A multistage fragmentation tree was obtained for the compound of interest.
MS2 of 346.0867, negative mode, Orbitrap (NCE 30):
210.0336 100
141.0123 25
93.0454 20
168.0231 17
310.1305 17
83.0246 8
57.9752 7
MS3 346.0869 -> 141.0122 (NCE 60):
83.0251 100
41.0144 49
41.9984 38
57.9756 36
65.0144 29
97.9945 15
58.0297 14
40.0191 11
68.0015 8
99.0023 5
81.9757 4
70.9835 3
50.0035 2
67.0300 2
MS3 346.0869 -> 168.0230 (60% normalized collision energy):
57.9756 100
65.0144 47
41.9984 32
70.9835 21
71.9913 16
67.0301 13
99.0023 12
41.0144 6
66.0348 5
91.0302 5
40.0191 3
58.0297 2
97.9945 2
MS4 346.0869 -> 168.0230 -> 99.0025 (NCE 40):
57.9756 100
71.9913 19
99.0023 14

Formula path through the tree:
C16H16N3O4S- -(C11H11NO3)-> C5H5N2OS-
C16H16N3O4S- -(C10H10O3)-> C6H6N3OS- -(C3H3NO)-> C3H3N2S-
adduct	[M-H]-
formula	C16H17N3O4S
smiles	COc1ccc2c(c1)OCCN(C(=O)c1csc(NC(C)=O)n1)C2
name	N-[4-(8-methoxy-2,3,4,5-tetrahydro-1,4-benzoxazepine-4-carbonyl)-1,3-thiazol-2-yl]acetamide
